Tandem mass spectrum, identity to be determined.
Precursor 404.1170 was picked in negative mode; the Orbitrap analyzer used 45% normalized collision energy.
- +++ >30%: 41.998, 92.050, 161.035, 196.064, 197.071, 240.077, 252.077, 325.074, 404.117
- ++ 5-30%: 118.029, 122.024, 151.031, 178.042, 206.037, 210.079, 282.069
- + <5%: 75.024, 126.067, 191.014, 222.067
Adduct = [M-H]-
Neutral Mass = 405.1244
Precursor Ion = C23H19ClN3O2-
Fragments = 325.074 C18H14ClN2O2-; 252.077 C14H10N3O2-; 240.077 C13H10N3O2-; 161.035 C8H5N2O2-; 92.050 C6H6N-
Diagnostic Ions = 41.998 = cyanate
Formula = C23H20ClN3O2
Rdbe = 15
Groups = amide, benzene ring, pyridine, aryl chloride
Smiles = O=C(NCC1(c2ccc(Cl)cc2)CC1)c1ccc(NC(=O)c2ccncc2)cc1
